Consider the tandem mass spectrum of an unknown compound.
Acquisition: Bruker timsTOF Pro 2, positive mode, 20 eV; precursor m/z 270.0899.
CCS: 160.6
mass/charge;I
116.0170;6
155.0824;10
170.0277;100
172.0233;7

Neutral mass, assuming [M+H]+: 270.0899 - 1.0073 = 269.0826 Da.
Taking C11H15N3O3S from the 26 candidates at 10 ppm (-2.9 ppm error, RDBE 6).
Subformula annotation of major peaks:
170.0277 C7H8NO2S+, loss of C4H8N2O
155.0824 C7H11N2O2+, loss of C4H5NOS
116.0170 C4H6NOS+, loss of C7H10N2O2
Bond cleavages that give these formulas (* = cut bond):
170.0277 *C(=O)CCn1c(C)csc1=O
155.0824 *CCC(=O)N1CCNC(=O)C1
116.0170 *n1c(C)csc1=O
Match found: C11H15N3O3S / Cc1csc(=O)n1CCC(=O)N1CCNC(=O)C1
